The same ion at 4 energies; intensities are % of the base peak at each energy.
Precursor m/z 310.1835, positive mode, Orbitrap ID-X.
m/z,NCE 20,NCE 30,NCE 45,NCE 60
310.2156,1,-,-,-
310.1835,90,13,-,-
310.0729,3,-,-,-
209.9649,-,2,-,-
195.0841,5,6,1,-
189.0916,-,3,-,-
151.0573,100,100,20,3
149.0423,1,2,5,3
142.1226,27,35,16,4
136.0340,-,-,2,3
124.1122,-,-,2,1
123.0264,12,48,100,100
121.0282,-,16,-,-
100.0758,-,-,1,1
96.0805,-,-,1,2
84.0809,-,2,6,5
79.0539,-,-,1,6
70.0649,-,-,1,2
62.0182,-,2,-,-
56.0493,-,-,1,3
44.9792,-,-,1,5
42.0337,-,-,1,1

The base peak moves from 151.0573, C9H11S+, at the lowest energy to 123.0264, C7H7S+, at the highest.
adduct: [M+H]+
formula: C17H27NO2S
smiles: Cc1ccc(SCCOCCN2CC(C)OC(C)C2)cc1
